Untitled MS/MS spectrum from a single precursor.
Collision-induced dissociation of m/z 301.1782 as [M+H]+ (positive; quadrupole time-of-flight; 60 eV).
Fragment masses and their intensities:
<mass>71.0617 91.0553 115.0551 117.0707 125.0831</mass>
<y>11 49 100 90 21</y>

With [M+H]+ as the ion type, we get M = 301.1782 - 1.0073 = 300.1709.
How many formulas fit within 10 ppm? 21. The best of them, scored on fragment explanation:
C12H21FN6O2 -0.3 ppm, 100%
C17H23F3O +2.7 ppm, 88%
C15H20N6O +3.5 ppm, 100%
C19H24O3 -5.4 ppm, 88%
C20H22F2 +6.6 ppm, 88%
Result: C15H20N6O (+3.5 ppm, RDBE 9). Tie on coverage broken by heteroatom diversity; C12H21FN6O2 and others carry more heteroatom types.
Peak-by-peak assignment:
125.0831 C5H9N4+, loss of C10H12N2O
117.0707 C9H9+, loss of C6H12N6O
115.0551 C9H7+, loss of C6H14N6O
91.0553 C7H7+, loss of C8H14N6O; benzyl/tropylium
71.0617 C3H7N2+, loss of C12H14N4O
The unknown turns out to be (1R)-N-{[5-(dimethylamino)-4H-1,2,4-triazol-3-yl]methyl}-1-methyl-2,3-dihydro-1H-isoindole-2-carboxamide; its formula is C15H20N6O and its SMILES is c1cccc2c1CN(C(=O)NCc1nnc(N(C)C)[nH]1)C2C.
